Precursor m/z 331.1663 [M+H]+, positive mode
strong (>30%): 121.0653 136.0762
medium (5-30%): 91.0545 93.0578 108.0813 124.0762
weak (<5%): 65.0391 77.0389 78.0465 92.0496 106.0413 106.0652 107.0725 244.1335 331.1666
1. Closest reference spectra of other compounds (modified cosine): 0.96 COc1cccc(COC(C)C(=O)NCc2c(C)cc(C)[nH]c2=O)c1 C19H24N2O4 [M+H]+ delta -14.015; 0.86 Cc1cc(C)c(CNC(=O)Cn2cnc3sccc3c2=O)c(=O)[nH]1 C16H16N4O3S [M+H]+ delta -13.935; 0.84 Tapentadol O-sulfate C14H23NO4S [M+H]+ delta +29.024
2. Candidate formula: C18H22N2O4
3. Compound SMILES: COc1cccc(COCC(=O)NCc2c(C)cc(C)[nH]c2=O)c1
4. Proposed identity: N-[(4,6-dimethyl-2-oxo-1,2-dihydropyridin-3-yl)methyl]-2-[(3-methoxyphenyl)methoxy]acetamide
5. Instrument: Bruker timsTOF Pro 2
6. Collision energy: 20/40/60 eV combined
7. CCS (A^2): 173.1
